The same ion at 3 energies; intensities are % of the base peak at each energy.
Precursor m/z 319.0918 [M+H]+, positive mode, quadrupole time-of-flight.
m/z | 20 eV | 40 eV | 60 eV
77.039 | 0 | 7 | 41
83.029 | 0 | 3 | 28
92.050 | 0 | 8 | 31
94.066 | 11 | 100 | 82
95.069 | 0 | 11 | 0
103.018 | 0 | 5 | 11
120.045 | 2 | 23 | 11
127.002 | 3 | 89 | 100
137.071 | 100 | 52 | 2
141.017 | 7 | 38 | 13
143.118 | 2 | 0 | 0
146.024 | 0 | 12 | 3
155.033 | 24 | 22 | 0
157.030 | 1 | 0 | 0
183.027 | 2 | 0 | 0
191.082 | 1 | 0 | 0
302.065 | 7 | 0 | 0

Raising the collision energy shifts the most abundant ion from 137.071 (C7H9N2O+) to 127.002 (C6H4FS+).
- Fragmentation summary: 155.033 C8H8FS+, 146.024 C8H4NO2+, 141.017 C7H6FS+, 137.071 C7H9N2O+, 127.002 C6H4FS+, 103.018 C7H3O+, 94.066 C6H8N+, 92.050 C6H6N+
- What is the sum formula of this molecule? C16H15FN2O2S
- Deduced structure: NC(=O)c1cccc(NC(=O)CCSc2ccc(F)cc2)c1
- Putative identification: 3-{3-[(4-fluorophenyl)sulfanyl]propanamido}benzamide
